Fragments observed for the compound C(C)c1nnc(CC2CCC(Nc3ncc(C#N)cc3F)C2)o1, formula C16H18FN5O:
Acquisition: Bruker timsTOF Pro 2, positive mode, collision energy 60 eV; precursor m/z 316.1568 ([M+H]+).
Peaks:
strong (>30%): 71.060 [C3H7N2+] 79.054 [C6H7+] 81.070 [C6H9+] 111.036 [C5H4FN2+] 113.071 [C5H9N2O+] 121.020 [C6H2FN2+] 138.047 [C6H5FN3+]
medium (5-30%): 67.054 [C5H7+] 77.038 [C6H5+] 84.025 91.054 99.057 [C4H7N2O+] 118.041 137.038 162.047 [C8H5FN3+] 176.062 [C9H7FN3+]
CCS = 174.7
